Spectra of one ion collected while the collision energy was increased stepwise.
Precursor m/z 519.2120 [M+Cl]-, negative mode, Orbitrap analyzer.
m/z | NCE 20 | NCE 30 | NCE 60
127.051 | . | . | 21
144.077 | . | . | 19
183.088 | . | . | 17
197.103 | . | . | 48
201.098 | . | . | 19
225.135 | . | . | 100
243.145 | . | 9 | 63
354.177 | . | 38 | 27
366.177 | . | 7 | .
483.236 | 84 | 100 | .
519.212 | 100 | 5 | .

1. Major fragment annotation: 483.236 C24H31N6O5-, 354.177 C15H24N5O5-
2. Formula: C24H32N6O5
3. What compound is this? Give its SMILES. CC1NC(=O)C(Cc2c[nH]c3ccccc23)NC(=O)C(C)NC(=O)C(C(C)C)NC(=O)CNC1=O
4. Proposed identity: Segetalin b
5. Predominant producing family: Caryophyllaceae
